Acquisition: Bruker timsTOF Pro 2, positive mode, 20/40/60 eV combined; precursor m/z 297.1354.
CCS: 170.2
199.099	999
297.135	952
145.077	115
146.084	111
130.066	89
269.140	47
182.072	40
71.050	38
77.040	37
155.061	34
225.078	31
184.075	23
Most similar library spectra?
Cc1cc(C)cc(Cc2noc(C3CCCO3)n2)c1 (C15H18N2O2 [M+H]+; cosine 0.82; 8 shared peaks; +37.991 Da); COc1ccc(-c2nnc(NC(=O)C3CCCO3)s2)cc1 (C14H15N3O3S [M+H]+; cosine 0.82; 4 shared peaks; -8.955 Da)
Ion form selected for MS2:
[M+H]+
What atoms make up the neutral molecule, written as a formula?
C16H16N4O2
Which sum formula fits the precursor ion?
C16H17N4O2+
What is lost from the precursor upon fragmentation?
CO (carbon monoxide) to 269.140
Anything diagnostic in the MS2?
77.040 = phenyl
Deduced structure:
Cc1c(C#N)nn(-c2ccccc2)c1NC(=O)C1CCCO1
